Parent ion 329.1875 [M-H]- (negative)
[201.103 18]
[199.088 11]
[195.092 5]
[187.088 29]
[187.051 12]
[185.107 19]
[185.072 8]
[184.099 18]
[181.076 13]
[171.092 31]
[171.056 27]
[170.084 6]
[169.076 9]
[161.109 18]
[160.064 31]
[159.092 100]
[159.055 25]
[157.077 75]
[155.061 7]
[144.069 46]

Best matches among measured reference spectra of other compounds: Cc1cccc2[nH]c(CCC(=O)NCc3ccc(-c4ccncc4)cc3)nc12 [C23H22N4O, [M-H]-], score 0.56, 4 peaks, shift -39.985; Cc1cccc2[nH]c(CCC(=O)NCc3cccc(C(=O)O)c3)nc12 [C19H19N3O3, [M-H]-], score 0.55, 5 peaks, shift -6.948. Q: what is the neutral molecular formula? C19H26N2O3. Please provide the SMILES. CC(=O)Nc1ccc(C)c2c1CCCN2C(=O)C1CC(C)CCO1. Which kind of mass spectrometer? Bruker timsTOF Pro 2. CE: 60 eV. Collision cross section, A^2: 182.2.
